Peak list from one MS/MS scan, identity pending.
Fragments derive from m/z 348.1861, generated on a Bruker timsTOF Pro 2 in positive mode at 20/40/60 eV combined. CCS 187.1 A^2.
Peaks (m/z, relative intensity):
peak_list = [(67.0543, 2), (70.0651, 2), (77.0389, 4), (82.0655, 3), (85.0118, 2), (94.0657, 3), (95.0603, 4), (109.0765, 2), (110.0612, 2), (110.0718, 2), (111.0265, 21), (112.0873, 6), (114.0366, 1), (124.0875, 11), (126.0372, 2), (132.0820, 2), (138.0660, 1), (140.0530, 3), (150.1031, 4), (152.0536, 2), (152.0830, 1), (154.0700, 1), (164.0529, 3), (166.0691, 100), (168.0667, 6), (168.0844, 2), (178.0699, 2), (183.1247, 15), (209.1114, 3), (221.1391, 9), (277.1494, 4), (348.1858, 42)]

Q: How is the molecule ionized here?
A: [M+H]+
Q: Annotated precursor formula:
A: C17H26N5OS+
Q: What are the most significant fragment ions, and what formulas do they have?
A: 221.1391 C11H17N4O+; 209.1114 C11H17N2S+; 183.1247 C8H15N4O+; 166.0691 C9H12NS+; 124.0875 C6H10N3+; 112.0873 C5H10N3+; 111.0265 C6H7S+; 95.0603 C5H7N2+
Q: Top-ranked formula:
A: C17H25N5OS
Q: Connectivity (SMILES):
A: CCc1nc2c(s1)C(N(C)CC(=O)Nc1c(C)n[nH]c1C)CCC2
